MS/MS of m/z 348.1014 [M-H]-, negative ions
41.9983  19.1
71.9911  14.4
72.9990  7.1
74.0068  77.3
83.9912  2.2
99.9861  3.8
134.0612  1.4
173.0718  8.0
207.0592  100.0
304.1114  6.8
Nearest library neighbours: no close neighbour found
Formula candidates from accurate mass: C9H22ClFN5O4P (+1.4 ppm), C16H22ClF2NOS (+2.3 ppm), C16H19N3O4S (-2.7 ppm); 43 CHNOPSFCl formulas within 5 ppm
Molecular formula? C16H19N3O4S
Which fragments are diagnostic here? 41.9983 = cyanate
NP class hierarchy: Amino acids and Peptides > β-lactams
Structure, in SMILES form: C(=O)(O)C1N2C(=O)C(NC(=O)C(N)c3ccccc3)C2SC1(C)C
What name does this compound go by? Ampicillin
Which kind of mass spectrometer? Orbitrap ID-X, MSn scans merged into one pseudo-MS2
Energy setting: stepped or merged NCE 15/20/40/60
